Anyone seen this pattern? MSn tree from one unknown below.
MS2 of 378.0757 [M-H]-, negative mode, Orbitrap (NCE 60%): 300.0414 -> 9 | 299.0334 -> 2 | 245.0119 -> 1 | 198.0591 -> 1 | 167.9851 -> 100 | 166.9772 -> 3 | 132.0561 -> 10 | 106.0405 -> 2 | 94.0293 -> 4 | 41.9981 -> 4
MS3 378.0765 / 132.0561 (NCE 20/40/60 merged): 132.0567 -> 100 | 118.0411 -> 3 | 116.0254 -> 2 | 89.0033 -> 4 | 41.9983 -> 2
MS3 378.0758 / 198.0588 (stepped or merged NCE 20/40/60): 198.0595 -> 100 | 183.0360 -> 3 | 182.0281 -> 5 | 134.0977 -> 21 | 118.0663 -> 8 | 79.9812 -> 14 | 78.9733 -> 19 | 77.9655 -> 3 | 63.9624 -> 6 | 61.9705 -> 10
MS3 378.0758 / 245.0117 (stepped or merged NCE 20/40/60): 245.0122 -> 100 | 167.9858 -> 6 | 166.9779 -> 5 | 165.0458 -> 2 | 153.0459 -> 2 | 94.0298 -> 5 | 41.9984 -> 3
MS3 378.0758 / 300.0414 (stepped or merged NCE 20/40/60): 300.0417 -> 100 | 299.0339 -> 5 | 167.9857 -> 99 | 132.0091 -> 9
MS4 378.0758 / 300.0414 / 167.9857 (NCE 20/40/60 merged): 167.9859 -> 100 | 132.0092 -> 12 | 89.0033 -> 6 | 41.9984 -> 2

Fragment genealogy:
C19H13ClN5O2-, minus C12H7ClN2O2 gives C7H6N3-
C19H13ClN5O2-, minus C7H7N3 gives C12H6ClN2O2-
C19H13ClN5O2-, minus C5H4N gives C14H9ClN4O2-, minus C7H6N3 gives C7H3ClNO2-
Q: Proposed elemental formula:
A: C19H14ClN5O2
Q: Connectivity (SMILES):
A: c1c(C(=O)Nc2ccc(Oc3ccncc3)c(Cl)c2)cnc2n[nH]c(C)c12
